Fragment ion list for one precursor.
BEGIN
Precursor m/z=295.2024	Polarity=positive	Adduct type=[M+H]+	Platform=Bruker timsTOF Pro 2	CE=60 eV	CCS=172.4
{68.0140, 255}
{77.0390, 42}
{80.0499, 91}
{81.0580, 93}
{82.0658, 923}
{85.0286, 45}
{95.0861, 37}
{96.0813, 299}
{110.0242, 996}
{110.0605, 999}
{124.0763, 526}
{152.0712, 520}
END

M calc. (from [M+H]+): 295.2024 - 1.0073 = 294.1951 Da
Against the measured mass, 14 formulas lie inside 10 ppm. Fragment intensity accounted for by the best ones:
C16H26N2O3 +2.7 ppm, 100%
C11H27ClN6O +5.6 ppm, 31%
C14H23FN6 -5.8 ppm, 31%
m/z 110.0242 -> C5H4NO2+ (from C16H26N2O3); no match within C14H23FN6.
Highest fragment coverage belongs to C16H26N2O3, which deviates by +2.7 ppm and has RDBE 5.
How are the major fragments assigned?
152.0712 C8H10NO2+, loss of C8H17NO
124.0763 C7H10NO+, loss of C9H17NO2
110.0605 C6H8NO+, loss of C10H19NO2
110.0242 C5H4NO2+, loss of C11H23NO
96.0813 C6H10N+, loss of C10H17NO3
82.0658 C5H8N+, loss of C11H19NO3
68.0140 C3H2NO+, loss of C13H25NO2
Substructures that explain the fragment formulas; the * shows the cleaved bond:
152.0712 *C(=O)c1nc(C(C)C)oc1C
124.0763 *c1nc(C(C)C)oc1C
110.0242 *C(=O)c1nc(*)oc1C
Result: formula C16H26N2O3, SMILES COC1CCN(C(=O)c2nc(C(C)C)oc2C)CC1(C)C
